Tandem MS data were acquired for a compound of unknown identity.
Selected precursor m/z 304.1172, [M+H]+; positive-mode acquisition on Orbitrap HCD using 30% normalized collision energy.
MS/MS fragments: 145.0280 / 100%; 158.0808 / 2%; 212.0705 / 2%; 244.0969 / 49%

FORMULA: C16H17NO5
SMILES: COC(=O)C1CC(OC)CN1C(=O)c1cc2ccccc2o1
